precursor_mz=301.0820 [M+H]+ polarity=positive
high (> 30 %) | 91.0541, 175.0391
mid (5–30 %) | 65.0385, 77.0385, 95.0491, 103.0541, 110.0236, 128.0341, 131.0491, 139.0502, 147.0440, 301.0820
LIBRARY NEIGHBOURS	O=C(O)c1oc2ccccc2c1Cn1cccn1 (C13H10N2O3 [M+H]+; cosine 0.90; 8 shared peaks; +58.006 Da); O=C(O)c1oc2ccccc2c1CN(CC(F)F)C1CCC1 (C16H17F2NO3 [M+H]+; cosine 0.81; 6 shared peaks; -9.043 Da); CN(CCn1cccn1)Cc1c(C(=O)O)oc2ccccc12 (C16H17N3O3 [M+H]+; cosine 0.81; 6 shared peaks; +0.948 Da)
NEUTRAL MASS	300.0746
CANDIDATE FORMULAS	C15H12N2O5 (+0.3 ppm), C14H18FO2PS (-0.6 ppm), C10H15F3N2O3S (-2.7 ppm), C8H9F5N6O (-3.6 ppm), C10H12F4N2O4 (+4.7 ppm); 26 CHNOPSFCl formulas within 5 ppm
FORMULA	C15H12N2O5
DIAGNOSTIC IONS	77.0385 = phenyl
SMILES	Cc1ocnc1C(=O)NCc1c(C(=O)O)oc2ccccc12
INSTRUMENT	Orbitrap ID-X, MSn scans merged into one pseudo-MS2
COLLISION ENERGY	stepped or merged NCE 15/20/40/60
